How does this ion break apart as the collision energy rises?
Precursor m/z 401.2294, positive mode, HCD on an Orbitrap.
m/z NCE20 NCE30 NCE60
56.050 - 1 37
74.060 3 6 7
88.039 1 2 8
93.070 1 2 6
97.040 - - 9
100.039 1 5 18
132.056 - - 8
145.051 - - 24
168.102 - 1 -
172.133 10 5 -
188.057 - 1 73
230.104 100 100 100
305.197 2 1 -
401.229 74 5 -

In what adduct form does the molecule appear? [M+H]+. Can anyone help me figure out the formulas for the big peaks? 230.104 C11H12N5O+; 188.057 C8H6N5O+; 145.051 C7H5N4+; 100.039 C4H6NO2+; 56.050 C3H6N+. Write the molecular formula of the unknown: C20H28N6O3. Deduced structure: CC(C)c1cc(NC(=O)N2CCOC3(CCOCC3)CC2)n(-c2ncccn2)n1.
